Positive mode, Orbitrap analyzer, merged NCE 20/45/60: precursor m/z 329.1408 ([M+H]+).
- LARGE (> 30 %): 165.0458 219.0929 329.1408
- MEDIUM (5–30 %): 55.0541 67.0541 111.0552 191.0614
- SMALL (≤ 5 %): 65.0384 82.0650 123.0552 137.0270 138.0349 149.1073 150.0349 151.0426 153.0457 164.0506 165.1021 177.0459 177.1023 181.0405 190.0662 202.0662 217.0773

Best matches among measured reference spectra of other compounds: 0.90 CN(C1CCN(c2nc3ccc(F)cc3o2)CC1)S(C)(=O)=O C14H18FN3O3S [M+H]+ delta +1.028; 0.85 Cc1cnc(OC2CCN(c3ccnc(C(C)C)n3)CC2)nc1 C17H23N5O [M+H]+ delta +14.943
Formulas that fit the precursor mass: C17H17FN4O2 (-0.1 ppm), C11H25ClN4O3S (-0.2 ppm), C9H21FN6O4S (+1.9 ppm), C14H26F2O2S2 (-2.1 ppm), C9H24N6O3S2 (-4.9 ppm); 27 CHNOPSFCl formulas within 5 ppm
Give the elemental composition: C17H17FN4O2
What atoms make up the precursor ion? C17H18FN4O2+
Can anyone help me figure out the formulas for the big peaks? 219.0929 C12H12FN2O+; 191.0614 C10H8FN2O+; 165.0458 C8H6FN2O+
What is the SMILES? Cc1ccc(OCC2CCN(c3nc4ccc(F)cc4o3)C2)nn1
